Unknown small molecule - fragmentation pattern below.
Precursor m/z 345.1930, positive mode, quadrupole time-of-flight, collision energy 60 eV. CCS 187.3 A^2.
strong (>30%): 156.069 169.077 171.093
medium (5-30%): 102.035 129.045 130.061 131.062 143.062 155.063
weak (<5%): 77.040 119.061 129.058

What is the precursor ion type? [M+H]+
Based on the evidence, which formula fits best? C18H24N4O3
In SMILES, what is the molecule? O=C(NCc1nc2ccccc2n1C1CC1)NCC1(O)CCOCC1
